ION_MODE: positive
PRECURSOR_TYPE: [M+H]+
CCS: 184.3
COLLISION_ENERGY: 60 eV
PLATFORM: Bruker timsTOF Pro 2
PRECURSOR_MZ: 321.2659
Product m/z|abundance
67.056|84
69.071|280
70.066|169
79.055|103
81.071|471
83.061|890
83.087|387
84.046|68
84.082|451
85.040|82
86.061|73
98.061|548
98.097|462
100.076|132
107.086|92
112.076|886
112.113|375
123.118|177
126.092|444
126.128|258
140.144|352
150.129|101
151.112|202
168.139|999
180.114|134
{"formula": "C18H32N4O", "fragments": "168.139 C10H18NO+, 112.076 C6H10NO+, 83.061 C4H7N2+", "diagnostic_ions": "84.082 = tetrahydropyridinium (piperidine type)", "smiles": "Cc1nccn1CC(C)CNC(=O)N1CCCCC1CC(C)C"}
